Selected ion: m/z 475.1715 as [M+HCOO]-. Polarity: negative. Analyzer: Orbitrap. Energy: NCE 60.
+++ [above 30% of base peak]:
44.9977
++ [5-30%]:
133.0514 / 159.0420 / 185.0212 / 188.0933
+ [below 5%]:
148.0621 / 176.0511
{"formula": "C21H21F3N6O", "groups": "amide; aniline nitrogen; benzene ring; pyrrolidine; trifluoromethyl", "smiles": "Cc1nnc2ccc(N3CC4CN(C(=O)Cc5cccc(C(F)(F)F)c5)CC4C3)nn12"}
